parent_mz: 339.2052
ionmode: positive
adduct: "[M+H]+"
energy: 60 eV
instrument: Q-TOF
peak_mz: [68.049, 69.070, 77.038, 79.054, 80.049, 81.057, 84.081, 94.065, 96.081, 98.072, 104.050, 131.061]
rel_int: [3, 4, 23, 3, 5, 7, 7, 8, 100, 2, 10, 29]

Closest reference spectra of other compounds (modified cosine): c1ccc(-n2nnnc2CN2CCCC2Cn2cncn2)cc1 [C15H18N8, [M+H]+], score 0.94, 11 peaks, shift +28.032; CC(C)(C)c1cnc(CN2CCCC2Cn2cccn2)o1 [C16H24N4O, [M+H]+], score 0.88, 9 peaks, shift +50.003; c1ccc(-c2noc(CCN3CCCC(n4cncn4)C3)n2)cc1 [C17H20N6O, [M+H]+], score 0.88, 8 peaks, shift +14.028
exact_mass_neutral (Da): 338.1967
Molecular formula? C17H22N8
Formula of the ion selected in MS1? C17H23N8+
Which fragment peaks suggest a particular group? 77.038 = phenyl
Q: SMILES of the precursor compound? C1CC(Cn2nc(C)nc2C)N(Cc2nnnn2-c2ccccc2)C1
Can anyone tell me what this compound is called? 5-({2-[(3,5-dimethyl-1H-1,2,4-triazol-1-yl)methyl]pyrrolidin-1-yl}methyl)-1-phenyl-1H-1,2,3,4-tetrazole
